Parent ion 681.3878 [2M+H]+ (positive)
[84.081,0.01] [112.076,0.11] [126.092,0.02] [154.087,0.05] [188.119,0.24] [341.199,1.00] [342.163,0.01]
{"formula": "C19H24N4O2", "groups": "amide; benzene ring; piperidine; pyrazole", "smiles": "CC(=O)N1CCC(C(=O)Nc2cc(-c3cc(C)cc(C)c3)n[nH]2)CC1", "instrument": "Bruker timsTOF Pro 2", "collision_energy": "20/40/60 eV combined", "ccs": "259.3"}
